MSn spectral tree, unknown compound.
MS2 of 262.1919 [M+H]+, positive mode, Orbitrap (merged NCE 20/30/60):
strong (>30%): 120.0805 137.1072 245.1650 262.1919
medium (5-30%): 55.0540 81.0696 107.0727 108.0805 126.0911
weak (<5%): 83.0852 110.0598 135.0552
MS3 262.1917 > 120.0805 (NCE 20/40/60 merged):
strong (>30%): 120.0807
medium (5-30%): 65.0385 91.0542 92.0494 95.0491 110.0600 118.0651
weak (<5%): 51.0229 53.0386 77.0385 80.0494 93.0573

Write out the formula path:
C15H24N3O+ -(C7H14N2O)-> C8H10N+
1. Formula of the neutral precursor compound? C15H23N3O
2. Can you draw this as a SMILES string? Cc1ccncc1CCNC(=O)C1CCC(N)CC1
